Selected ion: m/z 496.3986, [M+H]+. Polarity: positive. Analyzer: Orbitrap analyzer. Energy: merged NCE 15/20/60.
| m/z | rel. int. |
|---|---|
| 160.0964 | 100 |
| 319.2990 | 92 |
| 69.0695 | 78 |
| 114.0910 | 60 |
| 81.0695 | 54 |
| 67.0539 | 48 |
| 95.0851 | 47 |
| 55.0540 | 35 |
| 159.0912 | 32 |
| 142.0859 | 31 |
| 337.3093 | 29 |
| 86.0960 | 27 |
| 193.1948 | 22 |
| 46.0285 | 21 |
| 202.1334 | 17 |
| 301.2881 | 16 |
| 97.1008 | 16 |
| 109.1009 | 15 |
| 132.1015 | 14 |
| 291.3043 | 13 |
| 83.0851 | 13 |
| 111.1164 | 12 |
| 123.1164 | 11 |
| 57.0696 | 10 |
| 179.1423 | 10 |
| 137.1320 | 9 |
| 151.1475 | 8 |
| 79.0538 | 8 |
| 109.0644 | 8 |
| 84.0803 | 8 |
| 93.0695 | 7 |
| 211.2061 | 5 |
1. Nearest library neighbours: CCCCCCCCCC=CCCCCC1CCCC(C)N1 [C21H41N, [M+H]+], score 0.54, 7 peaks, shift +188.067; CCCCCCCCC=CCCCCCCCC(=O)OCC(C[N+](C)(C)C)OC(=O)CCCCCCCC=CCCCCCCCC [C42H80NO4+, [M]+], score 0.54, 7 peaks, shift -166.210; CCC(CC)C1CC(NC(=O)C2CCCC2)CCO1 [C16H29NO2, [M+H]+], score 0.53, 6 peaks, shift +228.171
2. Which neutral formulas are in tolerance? C29H53NO5 (-2.1 ppm), C33H53NS (+2.9 ppm), C25H49N7O3 (+3.3 ppm); 15 CHNOPSFCl formulas within 5 ppm
3. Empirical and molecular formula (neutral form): C29H53NO5
4. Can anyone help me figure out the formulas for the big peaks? 319.2990 C22H39O+; 160.0964 C7H14NO3+; 114.0910 C6H12NO+; 81.0695 C6H9+; 69.0695 C5H9+
5. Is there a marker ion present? 86.0960 = leucine/isoleucine immonium
6. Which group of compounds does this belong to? Amino acids, peptides, and analogues
7. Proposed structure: CCCCCCCCCCCC(CC1OC(=O)C1CCCCCC)OC(=O)C(CC(C)C)NC=O
8. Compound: orlistat
